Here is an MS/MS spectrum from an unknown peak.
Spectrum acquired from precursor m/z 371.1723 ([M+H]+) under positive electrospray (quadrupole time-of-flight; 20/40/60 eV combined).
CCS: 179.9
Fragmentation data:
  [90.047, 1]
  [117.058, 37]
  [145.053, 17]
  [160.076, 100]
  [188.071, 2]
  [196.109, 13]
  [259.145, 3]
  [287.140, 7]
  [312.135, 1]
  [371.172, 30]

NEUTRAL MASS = 370.1641
FORMULA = C19H22N4O4
SMILES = COc1ccc2c(ccn2CC(=O)N2CC(OC)CC2c2nnc(C)o2)c1
